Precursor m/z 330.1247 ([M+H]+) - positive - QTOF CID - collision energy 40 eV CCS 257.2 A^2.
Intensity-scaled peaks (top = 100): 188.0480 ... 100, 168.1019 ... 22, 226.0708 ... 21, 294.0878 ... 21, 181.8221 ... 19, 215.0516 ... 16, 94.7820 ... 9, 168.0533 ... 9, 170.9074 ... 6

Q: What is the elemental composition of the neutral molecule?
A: C17H16FN3O3
Q: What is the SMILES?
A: C(=O)(c1ccc(C(N)=O)nc1)N1CCC(Oc2cccc(F)c2)C1
Q: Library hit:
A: 5-[3-(3-fluorophenoxy)pyrrolidine-1-carbonyl]pyridine-2-carboxamide
